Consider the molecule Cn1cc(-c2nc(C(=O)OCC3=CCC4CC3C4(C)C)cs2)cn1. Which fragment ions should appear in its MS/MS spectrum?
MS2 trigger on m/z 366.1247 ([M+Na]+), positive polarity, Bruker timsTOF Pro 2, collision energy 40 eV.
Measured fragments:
- up to 5%: 151.088, 190.024
- 5 to 30%: 77.036, 81.052, 91.052, 105.068, 107.082, 107.086 [C8H11+], 154.093, 188.019, 190.021, 232.008, 232.023, 234.018
- over 30%: 77.039 [C6H5+], 79.054 [C6H7+], 93.070 [C7H9+], 188.026 [C7H7N3NaS+], 232.013
